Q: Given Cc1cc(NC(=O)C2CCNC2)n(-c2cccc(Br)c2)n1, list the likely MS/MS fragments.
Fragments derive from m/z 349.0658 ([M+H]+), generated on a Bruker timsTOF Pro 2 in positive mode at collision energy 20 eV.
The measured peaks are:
98.060:10[C5H8NO+] 252.014:83[C10H11BrN3+] 264.013:36[C11H11BrN3+] 320.040:4[C14H15BrN3O+] 349.066:100[C15H18BrN4O+]
Ion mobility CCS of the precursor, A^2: 177.0
